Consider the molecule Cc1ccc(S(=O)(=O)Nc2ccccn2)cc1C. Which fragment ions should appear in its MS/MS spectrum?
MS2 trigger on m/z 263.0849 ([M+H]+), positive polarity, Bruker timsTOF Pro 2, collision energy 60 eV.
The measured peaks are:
DOMINANT [over 30%] at m/z 77.0391 [C6H5+] 181.0773 103.0549 [C8H7+] 79.0546 105.0704 [C8H9+].
INTERMEDIATE [5 to 30%] at m/z 94.0531 [C5H6N2+] 195.0928 67.0420 78.0343 [C5H4N+].
MINOR [up to 5%] at m/z 93.0446 [C5H5N2+].
CCS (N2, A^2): 159.7
